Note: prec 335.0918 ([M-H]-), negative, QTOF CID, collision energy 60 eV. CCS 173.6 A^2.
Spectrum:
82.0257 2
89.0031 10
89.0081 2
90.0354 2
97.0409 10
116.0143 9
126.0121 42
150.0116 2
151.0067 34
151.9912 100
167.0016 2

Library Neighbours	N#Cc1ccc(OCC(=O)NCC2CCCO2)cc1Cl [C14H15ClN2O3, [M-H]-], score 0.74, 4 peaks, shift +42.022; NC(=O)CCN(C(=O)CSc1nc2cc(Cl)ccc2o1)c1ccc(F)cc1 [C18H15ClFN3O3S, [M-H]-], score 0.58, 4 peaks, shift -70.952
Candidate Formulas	C15H17ClN4O3 (+0.5 ppm), C24H16S (+5.4 ppm), C13H13F5N4O (-5.6 ppm); 94 CHNOPSFCl formulas within 10 ppm
Formula	C15H17ClN4O3
Fragments	151.9912 C7H3ClNO-, 151.0067 C7H4ClN2-, 126.0121 C6H5ClN-, 116.0143 C7H2NO-, 97.0409 C4H5N2O-
Smiles	Cn1cc(OC2COCC2NC(=O)Cc2ccncc2Cl)cn1
Name	2-(3-chloropyridin-4-yl)-N-[(3S,4S)-4-[(1-methyl-1H-pyrazol-4-yl)oxy]oxolan-3-yl]acetamide
